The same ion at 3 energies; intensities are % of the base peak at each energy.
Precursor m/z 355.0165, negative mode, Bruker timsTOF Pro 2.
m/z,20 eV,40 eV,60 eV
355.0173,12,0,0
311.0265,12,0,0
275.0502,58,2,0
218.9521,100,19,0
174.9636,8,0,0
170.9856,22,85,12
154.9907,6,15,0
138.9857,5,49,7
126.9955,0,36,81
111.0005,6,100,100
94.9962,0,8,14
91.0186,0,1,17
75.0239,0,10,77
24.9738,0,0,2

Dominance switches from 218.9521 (C7H4ClO4S-) to 111.0005 (C6H4Cl-) across the collision energy range.
Question: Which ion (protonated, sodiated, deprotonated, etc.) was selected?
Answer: [M-H]-
Question: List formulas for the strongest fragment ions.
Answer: 311.0265 C13H12ClN2O3S-; 275.0502 C13H11N2O3S-; 218.9521 C7H4ClO4S-; 154.9907 C7H4ClO2-; 138.9857 C6H3O2S-; 126.9955 C6H4ClO-; 111.0005 C6H4Cl-; 91.0186 C6H3O-
Question: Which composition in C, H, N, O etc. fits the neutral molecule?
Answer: C14H13ClN2O5S
Question: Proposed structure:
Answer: Cc1noc(C2CC2)c1NS(=O)(=O)c1ccc(C(=O)O)c(Cl)c1
Question: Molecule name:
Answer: 2-chloro-4-[(5-cyclopropyl-3-methyl-1,2-oxazol-4-yl)sulfamoyl]benzoic acid
